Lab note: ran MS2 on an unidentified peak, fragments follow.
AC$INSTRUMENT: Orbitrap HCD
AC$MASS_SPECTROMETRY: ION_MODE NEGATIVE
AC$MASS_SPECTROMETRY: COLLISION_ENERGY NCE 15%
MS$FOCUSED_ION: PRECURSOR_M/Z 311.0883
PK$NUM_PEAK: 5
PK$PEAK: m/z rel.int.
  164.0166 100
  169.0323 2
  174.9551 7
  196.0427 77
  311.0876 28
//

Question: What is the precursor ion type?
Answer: [M-H]-
Question: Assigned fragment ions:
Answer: 196.0427 C9H10NO2S-; 164.0166 C8H6NOS-
Question: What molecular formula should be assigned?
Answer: C14H20N2O2S2
Question: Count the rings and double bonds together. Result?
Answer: 6
Question: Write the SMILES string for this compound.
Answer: CCCCNC(=S)Nc1sc2c(c1C(=O)OC)CCC2
